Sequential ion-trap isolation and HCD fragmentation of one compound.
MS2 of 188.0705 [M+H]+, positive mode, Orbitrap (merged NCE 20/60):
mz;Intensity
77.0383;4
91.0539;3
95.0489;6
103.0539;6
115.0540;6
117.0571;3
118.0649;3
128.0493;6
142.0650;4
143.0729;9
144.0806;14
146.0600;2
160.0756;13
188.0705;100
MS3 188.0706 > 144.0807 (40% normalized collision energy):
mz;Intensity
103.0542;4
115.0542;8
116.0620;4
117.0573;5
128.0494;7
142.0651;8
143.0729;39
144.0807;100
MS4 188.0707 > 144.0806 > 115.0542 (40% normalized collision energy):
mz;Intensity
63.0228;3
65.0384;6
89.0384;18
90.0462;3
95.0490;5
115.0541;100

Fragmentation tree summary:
C11H10NO2+ -(CO2)-> C10H10N+ -(CH3N)-> C9H7+
{"formula": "C11H9NO2", "smiles": "Cc1cc(C(=O)O)c2ccccc2n1"}
